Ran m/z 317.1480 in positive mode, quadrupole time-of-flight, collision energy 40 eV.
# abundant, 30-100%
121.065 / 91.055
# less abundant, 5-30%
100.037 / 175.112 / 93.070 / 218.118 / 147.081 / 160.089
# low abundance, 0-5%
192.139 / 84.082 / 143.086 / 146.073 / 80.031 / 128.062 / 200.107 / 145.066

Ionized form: [M+H]+
Neutral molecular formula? C15H19F3N2O2
Any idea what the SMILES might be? COc1ccccc1CC1CCCN1C(=O)NCC(F)(F)F
